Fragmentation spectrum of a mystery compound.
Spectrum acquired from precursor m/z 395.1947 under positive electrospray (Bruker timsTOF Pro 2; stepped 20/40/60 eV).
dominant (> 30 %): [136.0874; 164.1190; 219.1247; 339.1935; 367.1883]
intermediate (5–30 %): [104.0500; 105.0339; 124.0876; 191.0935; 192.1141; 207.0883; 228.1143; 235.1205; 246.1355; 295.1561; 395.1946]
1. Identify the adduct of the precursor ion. [M+H]+
2. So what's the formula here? C19H22N8O2
3. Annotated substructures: amide, lactam, benzene ring, pyrazole
4. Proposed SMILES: n1c(-c2ccccc2)nnn1CC(=O)NC1CCCN(c2ccnn2CC)C1=O
5. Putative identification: N-[1-(1-ethyl-1H-pyrazol-5-yl)-2-oxopiperidin-3-yl]-2-(5-phenyl-2H-1,2,3,4-tetrazol-2-yl)acetamide
